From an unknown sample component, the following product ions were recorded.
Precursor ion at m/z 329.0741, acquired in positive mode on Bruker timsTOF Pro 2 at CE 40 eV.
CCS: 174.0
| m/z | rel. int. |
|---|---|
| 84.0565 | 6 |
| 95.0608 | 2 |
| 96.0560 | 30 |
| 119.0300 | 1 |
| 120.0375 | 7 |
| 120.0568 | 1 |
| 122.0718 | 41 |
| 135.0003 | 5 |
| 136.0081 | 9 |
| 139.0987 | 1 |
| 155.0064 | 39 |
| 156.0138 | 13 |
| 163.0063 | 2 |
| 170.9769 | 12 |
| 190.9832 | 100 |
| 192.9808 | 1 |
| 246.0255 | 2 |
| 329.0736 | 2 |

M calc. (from [M+H]+): 329.0741 - 1.0073 = 328.0668 Da
Of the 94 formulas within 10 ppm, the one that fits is C14H15Cl2FN4 (+3.2 ppm, RDBE 8).
So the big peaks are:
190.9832 C8H6Cl2F+, loss of C6H10N4
156.0138 C8H6ClF+, loss of C6H10ClN4
155.0064 C8H5ClF+, loss of C6H11ClN4
122.0718 C6H8N3+, loss of C8H8Cl2FN
96.0560 C4H6N3+, loss of C10H10Cl2FN
Formula C14H15Cl2FN4 - structure c12ncnn1CC(NC(C)c1cc(Cl)cc(Cl)c1F)CC2.
